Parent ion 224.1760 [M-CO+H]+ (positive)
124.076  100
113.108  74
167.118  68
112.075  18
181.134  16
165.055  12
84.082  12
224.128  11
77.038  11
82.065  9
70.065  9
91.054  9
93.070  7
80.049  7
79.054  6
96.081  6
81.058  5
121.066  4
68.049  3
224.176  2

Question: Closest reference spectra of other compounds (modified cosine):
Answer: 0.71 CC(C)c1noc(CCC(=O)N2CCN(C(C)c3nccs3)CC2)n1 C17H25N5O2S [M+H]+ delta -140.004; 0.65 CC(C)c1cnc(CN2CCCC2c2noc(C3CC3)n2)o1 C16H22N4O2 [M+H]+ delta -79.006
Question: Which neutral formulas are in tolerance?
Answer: C13H21N3O2 (+1.0 ppm), C10H22FN3O3 (-3.5 ppm), C8H22ClN7 (+4.4 ppm), C11H26NO3P (-5.5 ppm), C12H26ClNO2 (-6.2 ppm)
Question: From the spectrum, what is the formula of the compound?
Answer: C13H21N3O2
Question: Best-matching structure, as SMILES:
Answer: CC(C)c1cnc(CN2CCCNC(=O)C2C)o1
Question: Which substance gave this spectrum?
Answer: (3S)-3-methyl-4-{[5-(propan-2-yl)-1,3-oxazol-2-yl]methyl}-1,4-diazepan-2-one
Question: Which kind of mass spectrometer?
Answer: Bruker timsTOF Pro 2
Question: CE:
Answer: 20/40/60 eV combined
Question: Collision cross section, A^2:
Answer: 153.9
